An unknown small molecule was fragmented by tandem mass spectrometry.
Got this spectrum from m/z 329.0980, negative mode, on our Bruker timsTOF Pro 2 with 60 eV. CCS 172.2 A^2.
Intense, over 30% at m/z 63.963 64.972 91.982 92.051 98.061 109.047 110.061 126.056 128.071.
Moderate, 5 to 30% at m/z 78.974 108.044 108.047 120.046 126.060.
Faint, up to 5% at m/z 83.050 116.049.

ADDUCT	[M-H]-
FORMULA	C14H19FN2O4S
SMILES	NC(=O)C1(CNS(=O)(=O)Cc2ccccc2F)CCOCC1
